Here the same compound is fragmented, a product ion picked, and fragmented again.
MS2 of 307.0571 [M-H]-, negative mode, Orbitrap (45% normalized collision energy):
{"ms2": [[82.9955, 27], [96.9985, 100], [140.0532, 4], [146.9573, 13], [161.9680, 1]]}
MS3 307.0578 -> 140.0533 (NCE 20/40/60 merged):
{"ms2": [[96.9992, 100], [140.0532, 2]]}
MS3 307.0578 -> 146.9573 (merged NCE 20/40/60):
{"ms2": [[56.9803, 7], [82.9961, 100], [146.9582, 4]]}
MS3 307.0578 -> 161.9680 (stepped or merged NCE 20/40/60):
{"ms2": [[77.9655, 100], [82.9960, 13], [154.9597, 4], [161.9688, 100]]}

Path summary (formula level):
C14H15N2O2S2- -(C10H12N2)-> C4H3O2S2-
C14H15N2O2S2- -(C10H11N)-> C4H4NO2S2-
Question: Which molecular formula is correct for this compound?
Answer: C14H16N2O2S2
Question: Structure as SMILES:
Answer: CCCN=C(NS(=O)(=O)c1cccs1)c1ccccc1
